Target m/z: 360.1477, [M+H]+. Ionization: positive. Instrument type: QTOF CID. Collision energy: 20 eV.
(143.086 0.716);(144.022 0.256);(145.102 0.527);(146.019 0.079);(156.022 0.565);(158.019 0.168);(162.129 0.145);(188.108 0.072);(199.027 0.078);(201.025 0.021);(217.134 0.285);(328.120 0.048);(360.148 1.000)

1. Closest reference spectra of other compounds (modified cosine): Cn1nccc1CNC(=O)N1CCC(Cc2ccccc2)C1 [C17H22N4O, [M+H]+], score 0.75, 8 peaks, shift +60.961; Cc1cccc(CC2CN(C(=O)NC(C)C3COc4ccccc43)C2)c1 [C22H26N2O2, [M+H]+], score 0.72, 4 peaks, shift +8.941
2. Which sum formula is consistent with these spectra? C19H22ClN3O2
3. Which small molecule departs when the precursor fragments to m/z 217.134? C6H6ClNO
4. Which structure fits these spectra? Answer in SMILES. c1ccc(C)cc1CC1CN(C(=O)NCc2cnc(OC)c(Cl)c2)C1
